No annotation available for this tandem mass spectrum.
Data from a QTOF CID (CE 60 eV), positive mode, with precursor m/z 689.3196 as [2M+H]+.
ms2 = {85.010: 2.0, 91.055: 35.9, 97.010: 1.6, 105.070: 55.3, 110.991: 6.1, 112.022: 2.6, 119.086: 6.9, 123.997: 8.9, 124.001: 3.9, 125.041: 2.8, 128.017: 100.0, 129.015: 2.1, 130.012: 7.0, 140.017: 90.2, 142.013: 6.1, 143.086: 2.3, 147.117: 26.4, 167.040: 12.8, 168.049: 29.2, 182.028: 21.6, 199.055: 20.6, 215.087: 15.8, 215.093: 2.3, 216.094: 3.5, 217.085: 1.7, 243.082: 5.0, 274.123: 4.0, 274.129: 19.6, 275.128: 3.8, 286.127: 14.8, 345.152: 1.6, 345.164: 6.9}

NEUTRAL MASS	344.1558
PRECURSOR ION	C38H49N4O4S2+
FRAGMENTS	140.017 C6H6NOS+, 128.017 C5H6NOS+, 105.070 C8H9+
FORMULA	C19H24N2O2S
RDBE	9
GROUPS	amide, benzene ring, thiophene
SMILES	CC(=O)NCc1ccc(C(=O)NC(C)C(C)(C)c2ccccc2)s1
